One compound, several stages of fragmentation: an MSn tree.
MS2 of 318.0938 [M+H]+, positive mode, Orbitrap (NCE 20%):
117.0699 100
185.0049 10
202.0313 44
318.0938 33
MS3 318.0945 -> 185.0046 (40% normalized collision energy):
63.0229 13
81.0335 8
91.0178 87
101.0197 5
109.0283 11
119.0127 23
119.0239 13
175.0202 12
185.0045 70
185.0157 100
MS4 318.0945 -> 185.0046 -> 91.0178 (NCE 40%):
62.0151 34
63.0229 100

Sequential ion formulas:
C17H14F2NO3+ -(C9H11N)-> C8H3F2O3+ -(C2F2O2)-> C6H3O+
Neutral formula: C17H13F2NO3. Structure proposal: O=C(NC1Cc2ccccc2C1)c1ccc2c(c1)OC(F)(F)O2.
